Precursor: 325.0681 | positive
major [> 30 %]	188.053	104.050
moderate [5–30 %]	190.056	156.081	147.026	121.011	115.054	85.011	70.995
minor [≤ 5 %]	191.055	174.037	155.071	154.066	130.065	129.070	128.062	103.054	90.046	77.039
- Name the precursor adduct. [M+H]+
- Formulas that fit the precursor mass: C14H16N2O3S2 (+1.8 ppm), C9H18ClFO9 (-4.7 ppm), C10H16ClF3O6 (+6.4 ppm); 91 CHNOPSFCl formulas within 10 ppm
- Top-ranked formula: C14H16N2O3S2
- Assigned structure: c1ccc(-c2nc(C)c(CS(=O)(=O)CC(=O)NC)s2)cc1
- Instrument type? Bruker timsTOF Pro 2
- CE: 60 eV
- Collision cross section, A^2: 173.8
